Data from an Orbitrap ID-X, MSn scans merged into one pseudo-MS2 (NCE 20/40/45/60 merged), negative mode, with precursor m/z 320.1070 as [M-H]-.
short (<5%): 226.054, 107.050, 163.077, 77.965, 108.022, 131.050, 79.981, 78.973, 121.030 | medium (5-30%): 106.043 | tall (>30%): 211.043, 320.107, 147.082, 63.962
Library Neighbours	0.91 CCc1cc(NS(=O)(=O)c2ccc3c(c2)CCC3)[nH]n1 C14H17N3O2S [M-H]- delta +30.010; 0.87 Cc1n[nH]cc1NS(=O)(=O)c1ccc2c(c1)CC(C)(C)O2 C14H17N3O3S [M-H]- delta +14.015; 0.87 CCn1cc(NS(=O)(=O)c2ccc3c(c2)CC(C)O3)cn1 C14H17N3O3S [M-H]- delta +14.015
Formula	C15H19N3O3S
Precursor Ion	C15H18N3O3S-
Smiles	Cc1n[nH]c(C)c1NS(=O)(=O)c1ccc2c(c1)CC(C)(C)O2
